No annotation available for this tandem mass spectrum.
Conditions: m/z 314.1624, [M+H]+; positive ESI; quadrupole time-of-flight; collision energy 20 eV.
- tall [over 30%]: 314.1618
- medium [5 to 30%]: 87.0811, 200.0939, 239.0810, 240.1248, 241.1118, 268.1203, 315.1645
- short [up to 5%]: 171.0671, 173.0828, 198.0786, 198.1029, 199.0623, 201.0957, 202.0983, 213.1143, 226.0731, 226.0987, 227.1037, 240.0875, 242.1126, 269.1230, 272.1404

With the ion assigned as [M+H]+, the free molecule has mass 314.1624 - 1.0073 = 313.1551.
Within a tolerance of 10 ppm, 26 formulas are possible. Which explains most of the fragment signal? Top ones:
C14H24N3O3P -1.3 ppm, 74%
C15H24ClN3O2 -1.9 ppm, 74%
C12H27NO6S -2.5 ppm, 73%
C16H19N5O2 +4.0 ppm, 85%
The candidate C16H19N5O2 wins on explained fragment intensity; error +4.0 ppm, RDBE 10.
Which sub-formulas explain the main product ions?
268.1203 C14H14N5O+, loss of ethanol (C2H6O)
240.1248 C13H14N5+, loss of C3H6O2
226.0987 C13H12N3O+, loss of C3H8N2O
200.0939 C10H10N5+, loss of C6H10O2
198.0786 C10H8N5+, loss of C6H12O2
173.0828 C9H9N4+, loss of C7H11NO2
87.0811 C5H11O+, loss of C11H9N5O
Annotation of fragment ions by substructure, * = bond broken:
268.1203 *C(CC)C(=O)Nc1ccc(-n2ncc(C#N)c2N)cc1
200.0939 *Nc1ccc(-n2ncc(C#N)c2N)cc1
198.0786 *Nc1ccc(-n2ncc(C#N)c2N)cc1
173.0828 *Nc1ccc(-n2ncc(*)c2N)cc1
Formula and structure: C16H19N5O2; CCOC(CC)C(=O)Nc1ccc(-n2ncc(C#N)c2N)cc1
